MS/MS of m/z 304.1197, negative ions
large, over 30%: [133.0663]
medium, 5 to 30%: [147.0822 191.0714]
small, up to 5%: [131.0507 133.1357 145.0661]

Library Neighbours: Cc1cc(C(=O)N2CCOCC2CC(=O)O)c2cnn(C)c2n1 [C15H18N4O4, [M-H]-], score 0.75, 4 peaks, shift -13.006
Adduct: [M-H]-
Formula: C16H19NO5
Fragments: 191.0714 C11H11O3-; 147.0822 C10H11O-; 133.0663 C9H9O-; 131.0507 C9H7O-
Groups: carboxylic acid; amide; benzene ring; morpholine
Smiles: O=C(O)C1COCCN1C(=O)COc1ccc2c(c1)CCC2
Instrument: Bruker timsTOF Pro 2
Collision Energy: 40 eV
Ccs: 177.0
